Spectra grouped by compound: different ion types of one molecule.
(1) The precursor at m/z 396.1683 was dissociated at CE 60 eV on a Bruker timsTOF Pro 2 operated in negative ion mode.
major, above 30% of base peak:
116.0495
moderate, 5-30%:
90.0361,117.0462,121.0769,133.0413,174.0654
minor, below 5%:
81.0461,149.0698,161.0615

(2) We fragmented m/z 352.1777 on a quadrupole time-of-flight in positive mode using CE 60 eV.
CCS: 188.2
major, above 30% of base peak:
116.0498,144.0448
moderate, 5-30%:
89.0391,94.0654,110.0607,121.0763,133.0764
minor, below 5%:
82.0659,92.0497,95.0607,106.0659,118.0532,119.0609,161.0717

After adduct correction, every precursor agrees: 351.1701 from 396.1683 as [M+HCOO]-, 351.1704 from 352.1777 as [M+H]+.
Question: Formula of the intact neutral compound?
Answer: C19H21N5O2
Question: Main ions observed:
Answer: from the [M+H]+ precursor, 144.0448 C9H6NO+, 133.0764 C8H9N2+, 121.0763 C7H9N2+, 116.0498 C8H6N+, 110.0607 C6H8NO+
Question: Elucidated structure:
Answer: CN1C(=O)CC(CNC(=O)c2cc3ccccn3c2)C1c1cnn(C)c1
